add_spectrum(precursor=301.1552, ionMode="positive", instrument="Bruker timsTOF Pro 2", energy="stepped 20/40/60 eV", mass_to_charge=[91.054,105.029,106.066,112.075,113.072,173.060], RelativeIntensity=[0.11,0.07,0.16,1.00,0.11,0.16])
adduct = [M+H]+
neutral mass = 300.1474
precursor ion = C17H21N2O3+
fragments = 173.060 C11H9O2+, 113.072 C5H9N2O+, 112.075 C6H10NO+
formula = C17H20N2O3
rdbe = 9
groups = amide; lactam; benzene ring; furan
smiles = CCN1CC(NC(=O)c2coc3cc(C)c(C)cc23)CC1=O
